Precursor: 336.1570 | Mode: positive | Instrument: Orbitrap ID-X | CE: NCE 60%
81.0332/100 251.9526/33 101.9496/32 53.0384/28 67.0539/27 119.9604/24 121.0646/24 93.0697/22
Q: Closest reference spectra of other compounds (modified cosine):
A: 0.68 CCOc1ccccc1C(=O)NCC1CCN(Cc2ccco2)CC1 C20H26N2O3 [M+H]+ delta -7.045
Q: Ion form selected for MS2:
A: [M+Na]+
Q: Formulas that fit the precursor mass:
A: C19H23NO3 (0.0 ppm), C11H25ClFN5O2 (-1.0 ppm), C9H21F2N7O3 (+1.2 ppm), C13H24N5O2P (+3.2 ppm), C16H24FNO4 (-3.7 ppm); 15 CHNOPSFCl formulas within 5 ppm
Q: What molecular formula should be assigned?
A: C19H23NO3
Q: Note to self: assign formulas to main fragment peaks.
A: 121.0646 C8H9O+, 93.0697 C7H9+, 81.0332 C5H5O+, 67.0539 C5H7+, 53.0384 C4H5+
Q: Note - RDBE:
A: 9
Q: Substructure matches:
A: amide; benzene ring
Q: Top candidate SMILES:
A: CCN(CC)C(=O)c1ccccc1OCCOc1ccccc1
